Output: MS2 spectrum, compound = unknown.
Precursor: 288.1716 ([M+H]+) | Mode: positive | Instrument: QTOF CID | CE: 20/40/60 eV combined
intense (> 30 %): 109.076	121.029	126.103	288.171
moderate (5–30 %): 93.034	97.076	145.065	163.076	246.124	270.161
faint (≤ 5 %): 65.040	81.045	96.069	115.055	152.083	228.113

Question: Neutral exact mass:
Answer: 287.1634
Question: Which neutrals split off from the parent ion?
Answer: C3H6 (propene) to 246.124
Question: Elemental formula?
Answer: C16H21N3O2
Question: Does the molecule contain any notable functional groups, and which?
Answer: amide; benzene ring; imidazole
Question: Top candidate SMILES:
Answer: CC(C)Oc1ccccc1C(=O)NCCc1nccn1C
